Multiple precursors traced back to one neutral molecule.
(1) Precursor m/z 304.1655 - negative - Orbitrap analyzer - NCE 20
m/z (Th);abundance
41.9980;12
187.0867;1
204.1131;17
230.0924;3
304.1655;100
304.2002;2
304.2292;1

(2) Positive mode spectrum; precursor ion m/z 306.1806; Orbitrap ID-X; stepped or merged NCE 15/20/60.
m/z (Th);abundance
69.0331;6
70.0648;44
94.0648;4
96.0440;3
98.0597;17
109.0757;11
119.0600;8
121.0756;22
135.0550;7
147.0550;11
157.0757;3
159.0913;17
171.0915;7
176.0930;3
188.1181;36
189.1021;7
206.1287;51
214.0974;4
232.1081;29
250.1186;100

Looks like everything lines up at 305.1728 from 304.1655 as [M-H]-, 305.1733 from 306.1806 as [M+H]+ neutral.
formula: C16H23N3O3
fragments: from the [M-H]- precursor, 204.1131 C11H14N3O-; 41.9980 CNO-
smiles: CC(C)(C)OC(=O)N1CCC(C(=O)Nc2ccccc2N)C1
name: tert-butyl 3-[(2-aminophenyl)carbamoyl]pyrrolidine-1-carboxylate
